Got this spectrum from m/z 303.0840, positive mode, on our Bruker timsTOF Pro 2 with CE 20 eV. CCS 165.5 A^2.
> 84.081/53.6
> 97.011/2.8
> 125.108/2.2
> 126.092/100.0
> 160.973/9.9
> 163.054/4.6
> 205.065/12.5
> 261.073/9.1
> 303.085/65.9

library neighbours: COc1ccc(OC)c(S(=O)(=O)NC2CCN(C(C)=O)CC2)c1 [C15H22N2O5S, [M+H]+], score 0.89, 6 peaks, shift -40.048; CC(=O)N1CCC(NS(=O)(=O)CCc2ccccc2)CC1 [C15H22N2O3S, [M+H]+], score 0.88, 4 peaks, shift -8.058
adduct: [M+H]+
neutral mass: 302.0759
candidate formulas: C12H18N2O3S2 (+2.8 ppm), C11H15ClN4O4 (-4.8 ppm), C7H16F2N6OS2 (-9.2 ppm); 57 CHNOPSFCl formulas within 10 ppm
formula: C12H18N2O3S2
fragments: 205.065 C7H13N2O3S+, 126.092 C7H12NO+, 84.081 C5H10N+
diagnostic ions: 84.081 = tetrahydropyridinium (piperidine type)
smiles: CC(=O)N1CCC(NS(=O)(=O)c2ccc(C)s2)CC1
